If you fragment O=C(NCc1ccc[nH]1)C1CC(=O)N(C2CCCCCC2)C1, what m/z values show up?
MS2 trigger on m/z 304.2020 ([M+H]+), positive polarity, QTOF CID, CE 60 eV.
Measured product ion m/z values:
80.0497 → 100
84.0448 → 8
100.0391 → 5
112.0394 → 2
CCS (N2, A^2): 176.0
